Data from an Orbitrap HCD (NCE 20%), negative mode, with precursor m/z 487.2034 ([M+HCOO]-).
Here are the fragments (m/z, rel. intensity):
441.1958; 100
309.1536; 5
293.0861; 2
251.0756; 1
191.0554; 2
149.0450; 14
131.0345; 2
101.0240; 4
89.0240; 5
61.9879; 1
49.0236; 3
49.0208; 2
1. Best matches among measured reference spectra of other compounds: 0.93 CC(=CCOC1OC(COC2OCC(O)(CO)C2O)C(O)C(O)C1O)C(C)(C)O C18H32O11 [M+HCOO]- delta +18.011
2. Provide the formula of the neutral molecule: C18H34O12
3. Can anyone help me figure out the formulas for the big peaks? 441.1958 C18H33O12-; 149.0450 C5H9O5-; 89.0240 C3H5O3-
4. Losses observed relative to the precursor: CH2O2 (formic acid from the adduct) to 441.1958
5. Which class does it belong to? Fatty Acyls / Fatty acyl glycosides
6. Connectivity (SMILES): CC(C)C(O)(CO)CCOC1OC(COC2OCC(O)(CO)C2O)C(O)C(O)C1O
